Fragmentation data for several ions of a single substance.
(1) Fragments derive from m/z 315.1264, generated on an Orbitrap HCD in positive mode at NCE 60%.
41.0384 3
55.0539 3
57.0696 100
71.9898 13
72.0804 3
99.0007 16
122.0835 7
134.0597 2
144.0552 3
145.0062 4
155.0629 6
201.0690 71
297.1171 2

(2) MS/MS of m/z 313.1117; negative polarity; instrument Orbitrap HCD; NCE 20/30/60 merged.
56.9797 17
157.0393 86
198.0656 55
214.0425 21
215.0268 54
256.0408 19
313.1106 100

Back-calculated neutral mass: 314.1191 from 315.1264 as [M+H]+, 314.1190 from 313.1117 as [M-H]-.
1. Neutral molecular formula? C16H18N4OS
2. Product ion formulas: from the [M+H]+ precursor, 155.0629 C7H11N2S+, 99.0007 C3H3N2S+, 72.0804 C4H10N+, 57.0696 C4H9+
3. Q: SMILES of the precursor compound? c1cc(NC(=O)c2csc(NCC(C)C)n2)c2cc[nH]c2c1
